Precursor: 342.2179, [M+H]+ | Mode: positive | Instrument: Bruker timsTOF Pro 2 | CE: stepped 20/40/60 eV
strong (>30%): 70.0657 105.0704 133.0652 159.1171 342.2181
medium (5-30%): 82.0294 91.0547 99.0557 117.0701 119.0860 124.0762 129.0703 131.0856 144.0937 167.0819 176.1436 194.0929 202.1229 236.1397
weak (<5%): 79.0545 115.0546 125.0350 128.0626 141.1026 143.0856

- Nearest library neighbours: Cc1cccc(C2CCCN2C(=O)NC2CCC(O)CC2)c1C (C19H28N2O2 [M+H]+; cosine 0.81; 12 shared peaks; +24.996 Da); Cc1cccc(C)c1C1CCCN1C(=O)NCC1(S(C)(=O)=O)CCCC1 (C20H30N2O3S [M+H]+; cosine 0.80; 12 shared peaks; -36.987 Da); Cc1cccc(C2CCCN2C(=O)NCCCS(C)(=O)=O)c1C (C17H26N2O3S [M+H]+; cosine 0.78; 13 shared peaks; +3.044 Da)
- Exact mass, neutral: 341.2103
- Candidate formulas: C11H29FN7O2P (+0.5 ppm), C20H27N3O2 (+0.9 ppm), C17H28FN3O3 (-2.5 ppm), C17H31ClF3N (+2.7 ppm), C13H32N3O5P (+7.8 ppm); 28 CHNOPSFCl formulas within 10 ppm
- Anyone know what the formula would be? C20H27N3O2
- Marker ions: 70.0657 = pyrrolinium (proline/pyrrolidine immonium)
- What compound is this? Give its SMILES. Cc1ccc(C)c(C2CCCN2C(=O)NCc2cc(C(C)C)no2)c1
- Structure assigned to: 2-(2,5-dimethylphenyl)-N-{[3-(propan-2-yl)-1,2-oxazol-5-yl]methyl}pyrrolidine-1-carboxamide
